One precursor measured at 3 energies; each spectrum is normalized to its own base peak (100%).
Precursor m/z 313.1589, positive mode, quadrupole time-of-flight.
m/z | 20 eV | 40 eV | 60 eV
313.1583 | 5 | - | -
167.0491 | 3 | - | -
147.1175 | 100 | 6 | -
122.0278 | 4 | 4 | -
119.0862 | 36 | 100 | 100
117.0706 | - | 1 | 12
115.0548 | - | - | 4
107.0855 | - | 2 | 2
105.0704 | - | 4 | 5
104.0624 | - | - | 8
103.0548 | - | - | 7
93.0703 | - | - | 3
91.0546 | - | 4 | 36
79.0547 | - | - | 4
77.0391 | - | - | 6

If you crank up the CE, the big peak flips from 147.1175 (C11H15+) to 119.0862 (C9H11+).
{"adduct": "[M+H]+", "fragments": "147.1175 C11H15+; 119.0862 C9H11+; 117.0706 C9H9+; 91.0546 C7H7+", "formula": "C15H24N2O3S", "smiles": "Cc1ccc(CC(C)NC(=O)CN(C)S(C)(=O)=O)c(C)c1", "name": "N-[1-(2,4-dimethylphenyl)propan-2-yl]-2-(N-methylmethanesulfonamido)acetamide"}
